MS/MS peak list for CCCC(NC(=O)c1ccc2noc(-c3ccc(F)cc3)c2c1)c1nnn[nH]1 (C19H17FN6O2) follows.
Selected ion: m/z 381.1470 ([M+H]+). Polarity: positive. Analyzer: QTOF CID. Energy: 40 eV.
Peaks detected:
147.0248 3
157.0454 13
158.0389 2
184.0562 83 C12H7FN+
212.0510 38 C13H7FNO+
239.0375 8
240.0459 100 C14H7FNO2+
